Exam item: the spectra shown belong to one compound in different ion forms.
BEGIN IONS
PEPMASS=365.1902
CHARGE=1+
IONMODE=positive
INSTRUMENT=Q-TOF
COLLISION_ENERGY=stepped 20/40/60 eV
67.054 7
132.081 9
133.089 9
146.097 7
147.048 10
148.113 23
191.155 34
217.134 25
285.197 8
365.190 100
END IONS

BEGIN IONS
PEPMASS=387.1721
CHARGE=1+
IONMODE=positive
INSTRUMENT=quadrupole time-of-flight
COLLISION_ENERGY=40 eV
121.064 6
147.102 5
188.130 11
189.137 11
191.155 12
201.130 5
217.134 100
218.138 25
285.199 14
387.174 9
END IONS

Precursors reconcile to 364.1829 from 365.1902 as [M+H]+; 364.1829 from 387.1721 as [M+Na]+.
{"formula": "C19H28N2O3S", "fragments": "from the [M+Na]+ precursor, 285.199 C18H25N2O+, 217.134 C13H17N2O+, 191.155 C12H19N2+, 121.064 C6H10NaO+", "name": "1-[4-(2,5-dimethylphenyl)piperazin-1-yl]-2-[1-(methanesulfonylmethyl)cyclopropyl]ethan-1-one", "smiles": "Cc1ccc(C)c(N2CCN(C(=O)CC3(CS(C)(=O)=O)CC3)CC2)c1"}
